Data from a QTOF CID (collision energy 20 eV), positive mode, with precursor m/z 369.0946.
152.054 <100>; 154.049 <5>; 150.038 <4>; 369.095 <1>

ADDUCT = [M+H]+
CANDIDATE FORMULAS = C16H20N2O4S2 (+2.4 ppm), C21H17FO3S (-2.5 ppm), C13H19ClF2N4O2S (-3.3 ppm); 150 CHNOPSFCl formulas within 10 ppm
FORMULA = C16H20N2O4S2
SMILES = COc1cc(OC)cc(S(=O)(=O)NC(c2ncc(C)s2)C2CC2)c1
